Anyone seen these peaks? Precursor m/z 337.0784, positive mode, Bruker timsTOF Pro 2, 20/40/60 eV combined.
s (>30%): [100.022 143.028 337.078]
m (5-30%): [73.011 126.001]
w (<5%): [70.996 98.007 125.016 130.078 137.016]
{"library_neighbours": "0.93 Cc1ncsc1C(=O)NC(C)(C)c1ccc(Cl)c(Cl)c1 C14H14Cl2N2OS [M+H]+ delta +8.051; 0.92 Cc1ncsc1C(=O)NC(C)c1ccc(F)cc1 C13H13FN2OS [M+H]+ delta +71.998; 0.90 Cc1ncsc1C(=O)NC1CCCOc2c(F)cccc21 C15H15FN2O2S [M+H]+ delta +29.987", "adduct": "[M+H]+", "candidate_formulas": "C14H13F5N2S (-2.5 ppm), C13H20O6S2 (+3.0 ppm), C7H19ClFN6O2PS (+3.2 ppm), C16H17ClN2O2S (+3.6 ppm), C17H15F2O3P (-4.7 ppm); 110 CHNOPSFCl formulas within 10 ppm", "formula": "C16H17ClN2O2S", "rdbe": "9", "groups": "amide, benzene ring, thiazole, aryl chloride", "smiles": "Cc1ncsc1C(=O)NC1(c2ccc(Cl)cc2)CCOCC1"}
